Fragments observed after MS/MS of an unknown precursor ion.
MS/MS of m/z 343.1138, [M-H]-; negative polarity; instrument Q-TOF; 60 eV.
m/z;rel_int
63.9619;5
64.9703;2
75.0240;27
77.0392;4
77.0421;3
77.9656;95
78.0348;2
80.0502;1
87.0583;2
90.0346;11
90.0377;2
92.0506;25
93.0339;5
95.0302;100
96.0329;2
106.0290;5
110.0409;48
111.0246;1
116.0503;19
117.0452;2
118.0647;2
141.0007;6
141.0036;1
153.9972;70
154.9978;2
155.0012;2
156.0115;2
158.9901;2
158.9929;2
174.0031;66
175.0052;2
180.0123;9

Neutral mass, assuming [M-H]-: 343.1138 + 1.0073 = 344.1211 Da.
Within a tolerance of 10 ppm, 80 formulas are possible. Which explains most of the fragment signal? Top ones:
C15H21FN2O4S +1.4 ppm, 100%
C9H22FN6O3PS +4.4 ppm, 94%
C18H20N2O3S +4.7 ppm, 99%
The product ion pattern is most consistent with C15H21FN2O4S (mass error +1.4 ppm, RDBE 6).
Annotated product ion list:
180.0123 C8H6NO2S-, loss of C7H14FNO2
174.0031 C6H5FNO2S-, loss of C9H15NO2
153.9972 C6H4NO2S-, loss of C9H16FNO2
141.0007 C6H5O2S-, loss of C9H15FN2O2
95.0302 C6H4F-, loss of C9H16N2O4S
92.0506 C6H6N-, loss of C9H14FNO4S
90.0346 C6H4N-, loss of C9H16FNO4S
77.9656 NO2S-, loss of C15H20FNO2
75.0240 C6H3-, loss of C9H17FN2O4S
Proposed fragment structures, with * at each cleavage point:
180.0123 *c1ccccc1S(=O)(=O)NC(*)C
174.0031 *NS(=O)(=O)c1ccccc1F
153.9972 *NS(=O)(=O)c1ccccc1*
141.0007 *c1ccccc1S(*)(=O)=O
Spectrum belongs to (2S)-2-(2-fluorobenzenesulfonamido)-N-{2-[1-(hydroxymethyl)cyclopropyl]ethyl}propanamide (C15H21FN2O4S); structure given as CC(NS(=O)(=O)c1ccccc1F)C(=O)NCCC1(CO)CC1.
